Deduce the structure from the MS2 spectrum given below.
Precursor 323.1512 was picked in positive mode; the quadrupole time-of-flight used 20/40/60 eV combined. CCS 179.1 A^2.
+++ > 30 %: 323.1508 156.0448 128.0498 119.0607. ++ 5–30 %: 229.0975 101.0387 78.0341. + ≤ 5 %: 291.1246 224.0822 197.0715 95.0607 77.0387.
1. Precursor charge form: [M+H]+
2. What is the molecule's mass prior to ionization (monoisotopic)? 322.1430
3. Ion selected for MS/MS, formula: C18H19N4O2+
4. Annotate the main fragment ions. 229.0975 C13H13N2O2+, 156.0448 C10H6NO+, 128.0498 C9H6N+, 119.0607 C7H7N2+, 78.0341 C5H4N+
5. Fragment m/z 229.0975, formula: C13H13N2O2+
6. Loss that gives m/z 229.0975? C5H6N2
7. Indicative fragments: 77.0387 = phenyl
8. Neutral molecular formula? C18H18N4O2
9. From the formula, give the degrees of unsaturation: 12
10. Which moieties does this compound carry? amide; methoxy; benzene ring; pyridine; pyrrolidine; imidazole
11. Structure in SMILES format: COC1CC(c2ncc[nH]2)N(C(=O)c2ccc3ncccc3c2)C1
